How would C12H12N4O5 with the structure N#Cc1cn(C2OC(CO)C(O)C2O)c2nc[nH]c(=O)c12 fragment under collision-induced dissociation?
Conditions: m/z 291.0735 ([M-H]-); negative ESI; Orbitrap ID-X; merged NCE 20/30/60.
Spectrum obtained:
77.0142 (2), 116.0253 (52), 132.0202 (8), 159.0312 (100), 291.0727 (60)
